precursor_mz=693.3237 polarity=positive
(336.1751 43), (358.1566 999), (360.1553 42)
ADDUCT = [2M+Na]+
FORMULA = C17H25N3O2S
INSTRUMENT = Bruker timsTOF Pro 2
COLLISION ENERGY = 20/40/60 eV combined
CCS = 256.6
